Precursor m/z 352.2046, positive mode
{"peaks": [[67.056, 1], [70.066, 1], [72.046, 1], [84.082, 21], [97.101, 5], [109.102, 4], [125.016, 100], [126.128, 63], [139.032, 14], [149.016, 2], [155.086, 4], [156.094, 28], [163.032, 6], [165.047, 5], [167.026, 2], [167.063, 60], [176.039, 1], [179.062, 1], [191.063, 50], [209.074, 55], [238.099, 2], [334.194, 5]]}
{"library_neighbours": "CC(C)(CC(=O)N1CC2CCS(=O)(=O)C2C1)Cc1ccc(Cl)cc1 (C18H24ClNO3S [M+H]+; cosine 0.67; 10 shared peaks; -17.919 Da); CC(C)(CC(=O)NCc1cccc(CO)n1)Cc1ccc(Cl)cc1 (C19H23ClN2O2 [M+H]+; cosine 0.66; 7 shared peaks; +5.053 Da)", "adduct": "[M+H]+", "formula": "C20H30ClNO2", "rdbe": "6", "smiles": "CCCC1(O)CCN(C(=O)CC(C)(C)Cc2ccc(Cl)cc2)CC1", "name": "4-(4-chlorophenyl)-1-(4-hydroxy-4-propylpiperidin-1-yl)-3,3-dimethylbutan-1-one", "instrument": "Bruker timsTOF Pro 2", "collision_energy": "40 eV", "ccs": "187.5"}
